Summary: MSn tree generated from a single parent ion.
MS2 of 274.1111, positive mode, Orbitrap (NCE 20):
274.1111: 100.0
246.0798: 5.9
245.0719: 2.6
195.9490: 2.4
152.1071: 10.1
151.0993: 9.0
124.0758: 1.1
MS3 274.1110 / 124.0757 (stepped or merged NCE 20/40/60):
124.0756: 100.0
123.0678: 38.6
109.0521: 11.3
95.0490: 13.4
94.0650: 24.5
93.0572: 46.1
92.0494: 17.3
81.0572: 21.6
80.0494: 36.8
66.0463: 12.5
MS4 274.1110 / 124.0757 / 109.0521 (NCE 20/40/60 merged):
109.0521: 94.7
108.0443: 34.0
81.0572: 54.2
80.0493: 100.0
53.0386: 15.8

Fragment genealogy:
C12H20NO4S+, minus C5H10O3S gives C7H10NO+, minus CH3 gives C6H7NO+
- Ion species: [M+H]+
- Give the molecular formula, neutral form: C12H19NO4S
- Please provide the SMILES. CCN(CCCS(=O)(=O)O)c1cccc(OC)c1
